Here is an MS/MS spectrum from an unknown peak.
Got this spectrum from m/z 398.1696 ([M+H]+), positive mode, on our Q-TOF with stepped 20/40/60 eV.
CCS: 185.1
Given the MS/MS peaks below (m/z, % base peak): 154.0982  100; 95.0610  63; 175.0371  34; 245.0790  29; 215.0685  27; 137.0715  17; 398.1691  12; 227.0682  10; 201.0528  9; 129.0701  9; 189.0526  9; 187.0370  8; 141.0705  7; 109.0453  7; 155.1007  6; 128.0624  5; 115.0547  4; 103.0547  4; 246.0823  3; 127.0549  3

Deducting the [M+H]+ adduct from the precursor gives 398.1696 - 1.0073 = 397.1623 Da.
Mass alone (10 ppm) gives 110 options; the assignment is C19H22F3N3O3, error +2.5 ppm, RDBE 9.
Product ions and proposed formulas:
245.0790 C12H12F3O2+, loss of C7H11N3O
227.0682 C12H10F3O+, loss of C7H13N3O2
215.0685 C11H10F3O+, loss of C8H13N3O2
175.0371 C8H6F3O+, loss of C11H17N3O2
137.0715 C7H9N2O+, loss of C12H14F3NO2
Answer: C19H22F3N3O3, N(C(=O)CCc1cnn(C)c1)C1(c2cccc(OC(F)(F)F)c2)CCOCC1
